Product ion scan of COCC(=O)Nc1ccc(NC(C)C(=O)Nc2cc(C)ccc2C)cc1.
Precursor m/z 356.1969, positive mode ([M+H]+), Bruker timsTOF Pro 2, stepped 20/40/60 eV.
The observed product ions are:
peak;mass/charge;Relative (%)
1;118.0656;8.2
2;119.0733;9.7
3;133.0765;2.3
4;134.0845;5.5
5;147.0924;29.9
6;175.0870;2.1
7;180.0898;2.1
8;207.1137;100.0
